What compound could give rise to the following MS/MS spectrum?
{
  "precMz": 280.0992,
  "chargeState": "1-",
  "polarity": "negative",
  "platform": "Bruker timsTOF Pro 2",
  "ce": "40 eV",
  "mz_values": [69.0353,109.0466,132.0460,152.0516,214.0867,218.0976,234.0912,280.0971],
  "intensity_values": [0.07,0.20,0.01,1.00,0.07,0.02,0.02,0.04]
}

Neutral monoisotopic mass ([M-H]-): 280.0992 + 1.0073 = 281.1065 Da
Exam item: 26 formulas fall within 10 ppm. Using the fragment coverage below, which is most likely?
C14H16FNO4 +0.5 ppm, 100%
C7H16FN7O2S -1.9 ppm, 100%
C7H13F2N7O3 +6.0 ppm, 100%
C12H13F2N5O -8.3 ppm, 100%
C7H13F2N7O3 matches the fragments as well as C14H16FNO4; still, the formula is C14H16FNO4 (+0.5 ppm, RDBE 7).
Working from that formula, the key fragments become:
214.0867 C13H12NO2-, loss of CH3FO2
152.0516 C8H7FNO-, loss of C6H8O3
109.0466 C7H6F-, loss of C7H9NO4
69.0353 C4H5O-, loss of C10H10FNO3
Proposed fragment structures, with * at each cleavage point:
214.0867 *c1ccc(C(=O)N2CCC(*)(O)CC2)c(C)c1
152.0516 *N(*)C(=O)c1ccc(F)cc1C
109.0466 *c1ccc(F)cc1C
Annotated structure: 1-(4-fluoro-2-methylbenzoyl)-4-hydroxypiperidine-4-carboxylic acid (C14H16FNO4), Cc1cc(F)ccc1C(=O)N1CCC(O)(C(=O)O)CC1
